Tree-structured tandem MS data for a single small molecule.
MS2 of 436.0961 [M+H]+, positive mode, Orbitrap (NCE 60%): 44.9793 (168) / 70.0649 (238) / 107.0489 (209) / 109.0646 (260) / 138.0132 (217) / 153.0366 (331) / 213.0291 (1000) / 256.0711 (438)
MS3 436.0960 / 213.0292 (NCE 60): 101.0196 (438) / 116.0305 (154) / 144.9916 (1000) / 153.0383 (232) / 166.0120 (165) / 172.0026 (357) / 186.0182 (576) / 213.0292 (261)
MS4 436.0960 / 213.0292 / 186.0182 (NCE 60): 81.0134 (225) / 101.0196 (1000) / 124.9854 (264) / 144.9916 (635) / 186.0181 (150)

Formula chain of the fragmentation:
C20H20F2N3O2S2+, minus C11H13NO2S gives C9H7F2N2S+, minus CHN gives C8H6F2NS+
FORMULA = C20H19F2N3O2S2
SMILES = COc1ccc(SCC(=O)N2CCN(c3nc4c(F)cc(F)cc4s3)CC2)cc1
